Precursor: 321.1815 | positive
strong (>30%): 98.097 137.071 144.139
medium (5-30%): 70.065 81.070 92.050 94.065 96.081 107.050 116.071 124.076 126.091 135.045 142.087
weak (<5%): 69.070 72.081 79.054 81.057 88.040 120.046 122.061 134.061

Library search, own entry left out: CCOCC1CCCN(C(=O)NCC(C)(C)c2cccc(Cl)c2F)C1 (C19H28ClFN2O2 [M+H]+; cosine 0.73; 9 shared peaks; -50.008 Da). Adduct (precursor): [M+H]+. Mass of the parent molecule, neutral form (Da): 320.1736. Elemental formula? C17H24N2O4. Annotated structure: CCOCC1CCCN(C(=O)NCc2ccc(C(=O)O)cc2)C1. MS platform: Bruker timsTOF Pro 2. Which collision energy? 40 eV. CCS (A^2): 177.1.
